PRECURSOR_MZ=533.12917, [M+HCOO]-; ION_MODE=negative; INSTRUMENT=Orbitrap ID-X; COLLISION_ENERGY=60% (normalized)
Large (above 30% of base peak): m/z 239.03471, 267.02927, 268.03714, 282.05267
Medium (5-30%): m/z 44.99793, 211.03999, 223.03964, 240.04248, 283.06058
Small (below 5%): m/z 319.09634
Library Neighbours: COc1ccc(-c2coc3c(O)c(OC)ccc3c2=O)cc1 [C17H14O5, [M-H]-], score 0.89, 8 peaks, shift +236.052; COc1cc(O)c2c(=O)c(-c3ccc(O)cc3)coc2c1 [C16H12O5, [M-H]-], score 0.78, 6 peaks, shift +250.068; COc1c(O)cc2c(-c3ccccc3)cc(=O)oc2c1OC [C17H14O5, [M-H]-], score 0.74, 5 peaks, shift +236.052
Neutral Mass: 488.1319
Candidate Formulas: C24H24O11 (-1.8 ppm), C20H26ClF5N2O2S (-2.9 ppm), C18H34Cl2F3O3PS (+2.9 ppm), C26H26F2O3S2 (+3.7 ppm), C13H27Cl2N10O4P (-4.5 ppm); 225 CHNOPSFCl formulas within 5 ppm
Formula: C24H24O11
Precursor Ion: C25H25O13-
Fragments: 282.05267 C16H10O5-; 268.03714 C15H8O5-; 267.02927 C15H7O5-
Rdbe: 13
Np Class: Shikimates and Phenylpropanoids > Isoflavonoids > Isoflavones
Smiles: c1c(OC)c(OC2OC(COC(C)=O)C(O)C(O)C2O)cc2occ(-c3ccc(O)cc3)c(=O)c12
Name: 6''-O-ACETYLGLYCITIN
